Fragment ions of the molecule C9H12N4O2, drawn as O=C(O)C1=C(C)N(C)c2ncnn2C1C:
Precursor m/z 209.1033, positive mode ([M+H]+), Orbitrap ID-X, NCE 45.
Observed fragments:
DOMINANT, above 30% of base peak: 56.049 [C3H6N+]; 82.065 [C5H8N+]; 97.051 [C3H5N4+]; 99.066 [C3H7N4+]; 135.066 [C6H7N4+]; 149.082 [C7H9N4+]; 163.098 [C8H11N4+]; 165.113 [C8H13N4+]; 176.069 [C8H8N4O+]; 191.092 [C9H11N4O+] | INTERMEDIATE, 5-30%: 65.038 [C5H5+]; 69.033 [C4H5O+]; 95.073 [C6H9N+]; 123.066 [C5H7N4+]; 136.087 [C7H10N3+]; 148.074 [C7H8N4+]
